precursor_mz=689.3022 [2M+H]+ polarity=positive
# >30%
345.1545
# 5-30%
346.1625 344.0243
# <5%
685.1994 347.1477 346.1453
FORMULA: C15H19F3N4O2
INSTRUMENT: Bruker timsTOF Pro 2
COLLISION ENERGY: 20 eV
CCS: 236.8
